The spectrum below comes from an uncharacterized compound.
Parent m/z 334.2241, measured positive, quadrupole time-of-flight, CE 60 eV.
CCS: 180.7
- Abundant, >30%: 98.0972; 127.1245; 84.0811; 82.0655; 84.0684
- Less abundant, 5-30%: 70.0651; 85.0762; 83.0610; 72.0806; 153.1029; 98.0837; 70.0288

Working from [M+H]+: M = 334.2241 - 1.0073 = 333.2168 Da.
Accurate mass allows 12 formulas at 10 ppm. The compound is C17H27N5O2 (+1.0 ppm, 7 rings plus double bonds).
Observed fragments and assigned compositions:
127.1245 C7H15N2+, loss of C10H13N3O2
98.0972 C6H12N+, loss of C11H16N4O2
84.0811 C5H10N+, loss of C12H18N4O2
84.0684 C4H8N2+, loss of C13H20N3O2
82.0655 C5H8N+, loss of C12H20N4O2
Which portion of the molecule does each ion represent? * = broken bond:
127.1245 *N1CCN(C2CC2)CC1
84.0684 *N1CCN(*)CC1
Record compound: 4-cyclopropyl-N-[1-(3-cyclopropyl-1,2,4-oxadiazol-5-yl)-2-methylpropyl]piperazine-1-carboxamide [C17H27N5O2] C1CN(C(=O)NC(c2nc(C3CC3)no2)C(C)C)CCN1C1CC1
